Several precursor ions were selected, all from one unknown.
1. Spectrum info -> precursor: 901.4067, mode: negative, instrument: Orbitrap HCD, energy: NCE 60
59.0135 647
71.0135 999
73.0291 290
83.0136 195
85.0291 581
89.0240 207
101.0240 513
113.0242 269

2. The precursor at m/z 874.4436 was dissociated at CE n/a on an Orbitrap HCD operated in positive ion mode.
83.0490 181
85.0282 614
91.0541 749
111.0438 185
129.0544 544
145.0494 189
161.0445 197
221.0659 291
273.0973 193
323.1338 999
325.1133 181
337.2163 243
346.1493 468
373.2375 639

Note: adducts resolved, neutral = 856.4085 from 901.4067 as [M+HCOO]-; 856.4098 from 874.4436 as [M+NH4]+.
1. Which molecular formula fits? C42H64O18
2. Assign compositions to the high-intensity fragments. from the [M+NH4]+ precursor, 373.2375 C23H33O4+; 323.1338 C13H23O9+; 129.0544 C6H9O3+; 91.0541 C7H7+; 85.0282 C4H5O2+
3. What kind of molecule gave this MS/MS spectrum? Organic oxygen compounds > Organooxygen compounds > Carbohydrates and carbohydrate conjugates
4. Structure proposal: O(C1CCC2(C)C(CCC3C2CC2C(=C)C(C4=CC(=O)OC4)CCC23O)C1)C1OC(C)C(OC2OC(COC3OC(CO)C(O)C(O)C3O)C(O)C(O)C2O)C(OC)C1O
